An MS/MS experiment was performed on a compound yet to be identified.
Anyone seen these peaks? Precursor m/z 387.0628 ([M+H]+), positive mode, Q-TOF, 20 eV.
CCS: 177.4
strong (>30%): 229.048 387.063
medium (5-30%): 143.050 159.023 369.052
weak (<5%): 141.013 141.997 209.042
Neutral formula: C16H13F3N2O4S. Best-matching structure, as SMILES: O=C(O)c1csc(CNC(=O)C2CC2c2ccccc2OC(F)(F)F)n1.
